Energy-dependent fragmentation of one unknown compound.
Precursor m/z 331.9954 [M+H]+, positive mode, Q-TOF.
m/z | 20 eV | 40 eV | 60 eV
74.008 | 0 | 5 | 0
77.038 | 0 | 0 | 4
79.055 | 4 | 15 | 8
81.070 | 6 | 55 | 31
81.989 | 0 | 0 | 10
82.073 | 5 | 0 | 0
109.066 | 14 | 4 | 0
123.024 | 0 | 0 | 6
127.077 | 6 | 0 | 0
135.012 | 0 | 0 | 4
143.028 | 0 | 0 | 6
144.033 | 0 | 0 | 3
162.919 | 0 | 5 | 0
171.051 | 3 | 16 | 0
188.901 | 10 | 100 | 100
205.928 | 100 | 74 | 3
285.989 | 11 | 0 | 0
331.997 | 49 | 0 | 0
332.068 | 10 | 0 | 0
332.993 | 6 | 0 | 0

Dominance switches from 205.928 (C5H5BrNOS+) to 188.901 (C5H2BrOS+) across the collision energy range.
Question: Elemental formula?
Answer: C12H14BrNO3S
Question: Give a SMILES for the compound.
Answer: O=C(O)C1CCC(NC(=O)c2sccc2Br)CC1
Question: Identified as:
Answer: 4-(3-bromothiophene-2-amido)cyclohexane-1-carboxylic acid
